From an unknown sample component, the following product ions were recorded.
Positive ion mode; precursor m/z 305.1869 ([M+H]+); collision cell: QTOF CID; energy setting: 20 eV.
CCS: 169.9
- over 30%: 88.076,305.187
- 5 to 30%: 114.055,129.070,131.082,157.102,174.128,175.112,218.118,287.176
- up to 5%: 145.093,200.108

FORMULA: C17H24N2O3
SMILES: O1CCc2ccccc2C1(CC)CNC(=O)N1CCOCC1
NAME: N-[(1-ethyl-3,4-dihydro-1H-2-benzopyran-1-yl)methyl]morpholine-4-carboxamide
